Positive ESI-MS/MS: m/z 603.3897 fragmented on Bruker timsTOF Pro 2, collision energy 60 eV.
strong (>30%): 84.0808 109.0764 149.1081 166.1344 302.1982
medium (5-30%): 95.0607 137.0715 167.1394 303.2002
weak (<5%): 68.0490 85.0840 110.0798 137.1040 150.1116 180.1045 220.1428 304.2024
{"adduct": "[2M+H]+", "neutral_mass": "301.1903", "formula": "C16H23N5O", "fragments": "302.1982 C16H24N5O+, 166.1344 C9H16N3+, 109.0764 C6H9N2+", "diagnostic_ions": "84.0808 = tetrahydropyridinium (piperidine type)", "rdbe": "8", "smiles": "C1CCCC(c2cnn(C)c2)N1C(=O)Cc1c(C)n[nH]c1C"}
